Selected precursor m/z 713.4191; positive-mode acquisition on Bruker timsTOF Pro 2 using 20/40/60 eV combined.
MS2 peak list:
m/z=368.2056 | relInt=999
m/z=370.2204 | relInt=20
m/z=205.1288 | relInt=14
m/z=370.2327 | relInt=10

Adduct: [2M+Na]+. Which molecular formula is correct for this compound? C18H27N5O2. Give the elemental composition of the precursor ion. C36H54N10NaO4+.
